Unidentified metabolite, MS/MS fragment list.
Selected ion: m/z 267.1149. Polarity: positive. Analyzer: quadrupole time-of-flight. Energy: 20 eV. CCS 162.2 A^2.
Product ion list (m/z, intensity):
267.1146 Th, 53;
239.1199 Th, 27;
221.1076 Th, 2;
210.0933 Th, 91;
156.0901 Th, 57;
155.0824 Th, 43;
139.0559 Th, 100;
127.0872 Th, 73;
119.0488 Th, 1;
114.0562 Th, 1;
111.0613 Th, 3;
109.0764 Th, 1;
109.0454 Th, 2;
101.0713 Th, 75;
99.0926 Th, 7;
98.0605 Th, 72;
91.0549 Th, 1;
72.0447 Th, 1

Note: [M+H]+ assumed; M = 267.1149 - 1.0073 = 266.1076 Da.
With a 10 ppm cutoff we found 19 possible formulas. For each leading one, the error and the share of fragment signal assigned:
C13H15FN2O3 +3.6 ppm, 98%
C8H16ClFN6O +6.8 ppm, 62%
C7H16FN6O2P +7.5 ppm, 99%
C16H14N2O2 +7.9 ppm, 58%
Fragment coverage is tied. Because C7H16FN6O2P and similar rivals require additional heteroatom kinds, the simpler C13H15FN2O3 is chosen (+3.6 ppm; RDBE 7).
Taking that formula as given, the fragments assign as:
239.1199 C12H16FN2O2+, loss of carbon monoxide (CO)
210.0933 C11H13FNO2+, loss of C2H3NO
156.0901 C7H12N2O2+, loss of C6H4FO
139.0559 C8H8FO+, loss of C5H8N2O2
127.0872 C6H11N2O+, loss of C7H5FO2
111.0613 C7H8F+, loss of C6H8N2O3
101.0713 C4H9N2O+, loss of C9H7FO2
99.0926 C5H11N2+, loss of C8H5FO3
98.0605 C5H8NO+, loss of C8H8FNO2
Parts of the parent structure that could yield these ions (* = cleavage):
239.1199 *CN(CCN*)C(=O)C(C)Oc1cccc(F)c1
156.0901 *C(C)C(=O)N1CCNC(=O)C1
139.0559 *C(C)Oc1cccc(F)c1
101.0713 *N1CCNC(=O)C1
Best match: CC(Oc1cccc(F)c1)C(=O)N1CCNC(=O)C1 [C13H15FN2O3]
